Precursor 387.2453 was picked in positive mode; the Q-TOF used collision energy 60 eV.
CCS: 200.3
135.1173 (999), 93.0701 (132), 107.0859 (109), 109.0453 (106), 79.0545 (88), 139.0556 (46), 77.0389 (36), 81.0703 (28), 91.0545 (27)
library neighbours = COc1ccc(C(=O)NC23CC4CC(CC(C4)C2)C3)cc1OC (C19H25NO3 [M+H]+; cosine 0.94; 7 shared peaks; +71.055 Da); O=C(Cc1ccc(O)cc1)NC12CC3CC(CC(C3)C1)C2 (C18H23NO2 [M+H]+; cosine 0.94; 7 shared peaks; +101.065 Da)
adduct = [M+H]+
neutral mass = 386.2370
candidate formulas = C16H31FN8S (+1.0 ppm), C13H32F2N8OS (-2.0 ppm), C23H31FN2O2 (+2.8 ppm), C28H31F (-7.7 ppm); 47 CHNOPSFCl formulas within 10 ppm
formula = C23H31FN2O2
precursor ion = C23H32FN2O2+
fragments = 135.1173 C10H15+, 107.0859 C8H11+, 93.0701 C7H9+
smiles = COc1ccc(F)cc1CN1CCN(C(=O)C23CC4CC(CC(C4)C2)C3)CC1
name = 1-(adamantane-1-carbonyl)-4-[(5-fluoro-2-methoxyphenyl)methyl]piperazine
